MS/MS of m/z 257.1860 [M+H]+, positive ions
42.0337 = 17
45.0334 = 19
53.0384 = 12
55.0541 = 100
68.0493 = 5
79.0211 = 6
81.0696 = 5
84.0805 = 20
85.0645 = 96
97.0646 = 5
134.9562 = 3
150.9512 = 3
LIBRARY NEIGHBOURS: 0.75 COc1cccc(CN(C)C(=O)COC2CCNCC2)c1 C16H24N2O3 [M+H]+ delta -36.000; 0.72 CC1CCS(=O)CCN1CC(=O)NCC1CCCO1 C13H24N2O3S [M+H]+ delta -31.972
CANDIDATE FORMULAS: C13H24N2O3 (+0.1 ppm)
FORMULA: C13H24N2O3
SMILES: COC1CC(N(C)C(=O)NCC2CCCOC2)C1
INSTRUMENT: Orbitrap ID-X
COLLISION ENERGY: NCE 60
